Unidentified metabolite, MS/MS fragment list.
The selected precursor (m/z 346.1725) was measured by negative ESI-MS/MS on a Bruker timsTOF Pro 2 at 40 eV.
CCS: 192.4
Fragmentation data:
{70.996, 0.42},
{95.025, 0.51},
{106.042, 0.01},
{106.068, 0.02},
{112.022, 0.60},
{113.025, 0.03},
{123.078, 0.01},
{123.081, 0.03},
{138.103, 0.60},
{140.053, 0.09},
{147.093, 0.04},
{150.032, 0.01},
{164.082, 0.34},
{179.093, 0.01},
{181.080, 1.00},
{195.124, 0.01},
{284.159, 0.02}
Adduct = [M-H]-
Neutral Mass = 347.1780
Precursor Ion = C17H24N5OS-
Fragments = 181.080 C9H13N2S-, 164.082 C8H10N3O-, 140.053 C7H10NS-, 138.103 C7H12N3-, 112.022 C5H6NS-
Formula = C17H25N5OS
Groups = urea, pyrazole, thiazole
Smiles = Cc1nc2c(s1)C(N(C)C(=O)Nc1cn(C)nc1C(C)C)CCC2
